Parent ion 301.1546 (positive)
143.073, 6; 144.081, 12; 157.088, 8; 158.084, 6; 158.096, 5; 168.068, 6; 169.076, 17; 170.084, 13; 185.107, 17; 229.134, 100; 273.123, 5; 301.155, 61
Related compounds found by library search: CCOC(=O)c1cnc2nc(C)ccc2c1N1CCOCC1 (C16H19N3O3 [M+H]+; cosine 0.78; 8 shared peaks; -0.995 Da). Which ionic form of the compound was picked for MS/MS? [M+H]+. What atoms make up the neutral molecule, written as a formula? C17H20N2O3. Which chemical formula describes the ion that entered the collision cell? C17H21N2O3+. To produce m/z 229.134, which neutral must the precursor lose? C3H4O2. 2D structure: CCOC(=O)c1cnc2ccc(C)cc2c1N1CCOCC1. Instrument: Orbitrap ID-X, MSn scans merged into one pseudo-MS2. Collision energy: stepped or merged NCE 20/40/45/60.
